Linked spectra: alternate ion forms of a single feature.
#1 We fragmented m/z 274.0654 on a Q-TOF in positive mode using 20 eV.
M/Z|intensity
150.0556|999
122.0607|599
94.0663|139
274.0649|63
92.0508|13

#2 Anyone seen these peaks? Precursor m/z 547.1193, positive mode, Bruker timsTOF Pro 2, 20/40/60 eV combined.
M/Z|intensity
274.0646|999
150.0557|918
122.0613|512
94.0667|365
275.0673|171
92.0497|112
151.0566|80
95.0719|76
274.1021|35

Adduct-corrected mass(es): 273.0581 from 274.0654 as [M+H]+; 273.0560 from 547.1193 as [2M+H]+.
{"formula": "C13H11N3O2S", "fragments": "from the [2M+H]+ precursor, 274.0646 C13H12N3O2S+; 122.0613 C7H8NO+; 94.0667 C6H8N+; 92.0497 C6H6N+", "smiles": "Cc1ccn(Cc2nc(-c3ccsc3)no2)c(=O)c1", "name": "4-methyl-1-{[3-(thiophen-3-yl)-1,2,4-oxadiazol-5-yl]methyl}-1,2-dihydropyridin-2-one"}
